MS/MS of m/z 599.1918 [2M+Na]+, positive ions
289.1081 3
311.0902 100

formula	C17H12N4O
precursor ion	C34H24N8NaO2+
fragments	311.0902 C17H12N4NaO+
rdbe	14
instrument	Bruker timsTOF Pro 2
collision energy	20/40/60 eV combined
ccs	234.4
